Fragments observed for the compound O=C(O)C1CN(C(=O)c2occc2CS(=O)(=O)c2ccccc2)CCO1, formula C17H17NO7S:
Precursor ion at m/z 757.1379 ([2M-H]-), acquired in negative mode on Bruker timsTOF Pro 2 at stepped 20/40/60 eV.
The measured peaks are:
141.001 5; 221.028 3; 290.050 21; 334.076 6; 378.066 100
Ion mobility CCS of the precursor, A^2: 251.5
